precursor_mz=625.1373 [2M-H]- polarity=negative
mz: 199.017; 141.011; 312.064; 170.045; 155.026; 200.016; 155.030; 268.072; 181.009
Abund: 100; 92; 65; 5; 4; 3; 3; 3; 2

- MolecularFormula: C14H16ClNO5
- Which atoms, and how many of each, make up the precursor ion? C28H31Cl2N2O10-
- Structure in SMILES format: Cc1cc(OCC(=O)N2CCOCC2C(=O)O)ccc1Cl
- Which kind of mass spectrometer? Bruker timsTOF Pro 2
- CE: 40 eV
- CCS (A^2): 237.3
